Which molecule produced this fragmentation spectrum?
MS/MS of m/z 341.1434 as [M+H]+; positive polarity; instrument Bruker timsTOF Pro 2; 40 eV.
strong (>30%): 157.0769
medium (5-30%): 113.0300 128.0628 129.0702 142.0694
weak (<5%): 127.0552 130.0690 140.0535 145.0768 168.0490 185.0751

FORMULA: C18H20N4OS
SMILES: c1(C)nc(CCC)sc1C(=O)NCc1ccc(-c2ccn[nH]2)cc1
